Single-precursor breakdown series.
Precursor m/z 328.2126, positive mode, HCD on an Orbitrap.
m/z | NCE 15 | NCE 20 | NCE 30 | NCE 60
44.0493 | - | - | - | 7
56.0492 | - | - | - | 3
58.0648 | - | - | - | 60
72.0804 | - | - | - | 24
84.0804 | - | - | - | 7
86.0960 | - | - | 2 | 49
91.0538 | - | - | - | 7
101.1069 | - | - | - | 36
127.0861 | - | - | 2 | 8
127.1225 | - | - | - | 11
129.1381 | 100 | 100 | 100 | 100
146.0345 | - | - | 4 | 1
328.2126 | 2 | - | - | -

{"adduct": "[M+H]+", "formula": "C18H25N5O", "smiles": "CCN1CCCN(C(=O)Nc2cnn(Cc3ccccc3)c2)CC1"}
